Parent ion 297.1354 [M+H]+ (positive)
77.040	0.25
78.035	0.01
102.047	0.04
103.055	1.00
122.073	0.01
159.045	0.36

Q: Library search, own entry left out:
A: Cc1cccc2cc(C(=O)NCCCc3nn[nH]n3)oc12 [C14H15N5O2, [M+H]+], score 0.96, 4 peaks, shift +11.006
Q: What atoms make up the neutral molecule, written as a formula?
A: C16H16N4O2
Q: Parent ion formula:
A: C16H17N4O2+
Q: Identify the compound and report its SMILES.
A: Cc1cccc2oc(C(=O)N3CCC(c4nnc[nH]4)C3)cc12
Q: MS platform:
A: Bruker timsTOF Pro 2
Q: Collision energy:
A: 60 eV
Q: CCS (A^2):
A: 171.0
